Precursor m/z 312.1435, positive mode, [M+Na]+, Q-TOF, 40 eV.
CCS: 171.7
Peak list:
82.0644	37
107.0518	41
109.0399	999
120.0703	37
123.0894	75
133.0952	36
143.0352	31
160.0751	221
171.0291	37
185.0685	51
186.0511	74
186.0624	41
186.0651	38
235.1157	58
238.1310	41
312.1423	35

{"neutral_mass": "289.1539", "precursor_ion": "C14H19N5NaO2+", "fragments": "120.0703 C7H8N2+, 109.0399 C5H5N2O+", "formula": "C14H19N5O2", "rdbe": "8", "groups": "amide, lactam, aniline nitrogen, piperazine, pyrimidine", "smiles": "O=C(CN1CCCC1=O)N1CCN(c2ncccn2)CC1", "name": "1-{2-oxo-2-[4-(pyrimidin-2-yl)piperazin-1-yl]ethyl}pyrrolidin-2-one"}
